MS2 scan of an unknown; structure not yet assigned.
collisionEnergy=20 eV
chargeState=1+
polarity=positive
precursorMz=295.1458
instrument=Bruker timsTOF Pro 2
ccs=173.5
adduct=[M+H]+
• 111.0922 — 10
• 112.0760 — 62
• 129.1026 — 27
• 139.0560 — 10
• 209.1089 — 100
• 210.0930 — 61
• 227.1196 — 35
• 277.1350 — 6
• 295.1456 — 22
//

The [M+H]+ assignment implies a neutral mass of 295.1458 - 1.0073 = 294.1385 Da.
Candidate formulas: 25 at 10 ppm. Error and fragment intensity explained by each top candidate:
C15H19FN2O3 +1.9 ppm, 100%
C10H20ClFN6O +4.8 ppm, 97%
C9H20FN6O2P +5.4 ppm, 100%
C8H16F2N8O2 +7.1 ppm, 100%
C10H22N4O4S +8.0 ppm, 95%
Fragments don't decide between C15H19FN2O3 and C8H16F2N8O2 here. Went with C15H19FN2O3 (+1.9 ppm, RDBE 7).
Consistent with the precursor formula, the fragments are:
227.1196 C11H16FN2O2+, loss of C4H4O
210.0930 C11H13FNO2+, loss of C4H7NO
209.1089 C11H14FN2O+, loss of C4H6O2
129.1026 C6H13N2O+, loss of C9H7FO2
112.0760 C6H10NO+, loss of C9H10FNO2
Give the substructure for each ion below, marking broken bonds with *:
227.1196 *NCCNC(=O)Cc1ccc(OC)c(F)c1
210.0930 *CCNC(=O)Cc1ccc(OC)c(F)c1
129.1026 *NCCNC(=O)C1CC1
112.0760 *CCNC(=O)C1CC1
Pretty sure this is COc1ccc(CC(=O)NCCNC(=O)C2CC2)cc1F - formula checks out as C15H19FN2O3.
